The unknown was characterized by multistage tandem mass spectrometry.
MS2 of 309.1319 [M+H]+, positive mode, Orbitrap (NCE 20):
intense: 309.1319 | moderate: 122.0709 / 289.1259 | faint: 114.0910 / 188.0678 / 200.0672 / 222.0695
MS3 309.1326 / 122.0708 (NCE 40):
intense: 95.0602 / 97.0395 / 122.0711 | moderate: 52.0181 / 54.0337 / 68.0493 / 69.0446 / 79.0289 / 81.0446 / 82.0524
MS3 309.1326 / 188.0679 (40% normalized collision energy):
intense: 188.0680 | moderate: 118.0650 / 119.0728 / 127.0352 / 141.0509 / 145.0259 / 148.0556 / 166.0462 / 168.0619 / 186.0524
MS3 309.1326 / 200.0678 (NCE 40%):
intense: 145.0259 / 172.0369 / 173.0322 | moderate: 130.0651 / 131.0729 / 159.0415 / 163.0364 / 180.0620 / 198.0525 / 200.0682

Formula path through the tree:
C15H16F3N4+, minus C9H8F3N gives C6H8N3+
C15H16F3N4+, minus C6H7N3 gives C9H9F3N+
C15H16F3N4+, minus C5H7N3 gives C10H9F3N+
formula	C15H15F3N4
smiles	FC(F)(F)c1cccc(N2CCN(c3cnccn3)CC2)c1
name	2-{4-[3-(trifluoromethyl)phenyl]piperazin-1-yl}pyrazine
